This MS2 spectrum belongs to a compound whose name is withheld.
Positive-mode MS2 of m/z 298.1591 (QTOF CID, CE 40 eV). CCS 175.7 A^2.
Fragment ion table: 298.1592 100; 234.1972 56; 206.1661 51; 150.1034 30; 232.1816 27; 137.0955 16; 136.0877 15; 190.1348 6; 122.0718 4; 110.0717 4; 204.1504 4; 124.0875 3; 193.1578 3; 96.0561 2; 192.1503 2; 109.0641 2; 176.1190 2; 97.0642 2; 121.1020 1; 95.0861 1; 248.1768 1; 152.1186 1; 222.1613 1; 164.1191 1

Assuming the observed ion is [M+H]+, M is 298.1591 - 1.0073 = 297.1518 Da.
Q: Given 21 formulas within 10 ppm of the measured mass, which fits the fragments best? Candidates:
C14H23N3O2S +2.4 ppm, 100%
C12H28NO3PS -3.1 ppm, 92%
C13H28ClNO2S -3.7 ppm, 85%
C16H24ClNO2 +7.6 ppm, 76%
Consensus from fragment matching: C14H23N3O2S (+2.4 ppm error, RDBE 5).
Main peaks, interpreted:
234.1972 C14H24N3+, loss of sulfur dioxide (O2S)
232.1816 C14H22N3+, loss of H2O2S
206.1661 C12H20N3+, loss of C2H4O2S
190.1348 C11H16N3+, loss of C3H8O2S
150.1034 C8H12N3+, loss of C6H12O2S
136.0877 C7H10N3+, loss of C7H14O2S
122.0718 C6H8N3+, loss of C8H16O2S
Match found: C14H23N3O2S / O=S1(=O)CCc2nnc(CCC3CCCCC3)n2CC1
